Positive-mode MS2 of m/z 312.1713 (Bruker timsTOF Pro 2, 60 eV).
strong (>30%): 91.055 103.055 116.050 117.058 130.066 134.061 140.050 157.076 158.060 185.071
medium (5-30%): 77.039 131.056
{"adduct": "[M+H]+", "precursor_ion": "C18H22N3O2+", "formula": "C18H21N3O2", "rdbe": "10", "smiles": "O=C(c1ccccc1Cn1cccn1)N1C2CCC1C(CO)C2", "name": "(7-{2-[(1H-pyrazol-1-yl)methyl]benzoyl}-7-azabicyclo[2.2.1]heptan-2-yl)methanol"}
